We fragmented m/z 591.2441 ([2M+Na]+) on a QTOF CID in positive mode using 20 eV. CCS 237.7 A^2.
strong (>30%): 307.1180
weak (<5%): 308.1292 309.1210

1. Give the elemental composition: C15H16N4O2
2. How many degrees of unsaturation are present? 10
